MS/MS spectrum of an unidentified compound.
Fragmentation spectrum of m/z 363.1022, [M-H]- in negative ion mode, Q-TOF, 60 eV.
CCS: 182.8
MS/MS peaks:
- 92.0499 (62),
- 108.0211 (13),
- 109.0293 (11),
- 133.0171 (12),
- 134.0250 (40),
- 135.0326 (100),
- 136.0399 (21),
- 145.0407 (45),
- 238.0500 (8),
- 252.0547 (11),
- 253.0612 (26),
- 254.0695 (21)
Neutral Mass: 364.1093
Precursor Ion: C17H19N2O5S-
Fragments: 145.0407 C8H5N2O-; 92.0499 C6H6N-
Formula: C17H20N2O5S
Rdbe: 9
Groups: amide, methoxy, aniline nitrogen, sulfonamide, benzene ring
Smiles: COc1ccc(OC)c(CNC(=O)c2ccccc2NS(C)(=O)=O)c1
